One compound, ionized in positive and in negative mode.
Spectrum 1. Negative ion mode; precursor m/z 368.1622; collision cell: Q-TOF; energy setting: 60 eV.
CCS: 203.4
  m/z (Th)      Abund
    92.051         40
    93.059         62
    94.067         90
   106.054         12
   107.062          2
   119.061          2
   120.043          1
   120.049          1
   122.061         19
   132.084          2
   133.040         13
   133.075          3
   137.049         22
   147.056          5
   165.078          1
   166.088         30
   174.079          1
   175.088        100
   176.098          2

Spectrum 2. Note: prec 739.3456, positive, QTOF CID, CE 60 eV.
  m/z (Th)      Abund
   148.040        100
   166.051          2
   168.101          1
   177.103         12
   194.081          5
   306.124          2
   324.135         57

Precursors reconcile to 369.1695 from 368.1622 as [M-H]-; 369.1692 from 739.3456 as [2M+H]+.
- MolecularFormula: C20H23N3O4
- Label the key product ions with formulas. from the [M-H]- precursor, 175.088 C10H11N2O-, 166.088 C9H12NO2-, 94.067 C6H8N-, 93.059 C6H7N-, 92.051 C6H6N-
- Putative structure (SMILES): CCOC(=O)c1c(C)[nH]c(C(=O)Nc2ccc(N3CCCC3=O)cc2)c1C
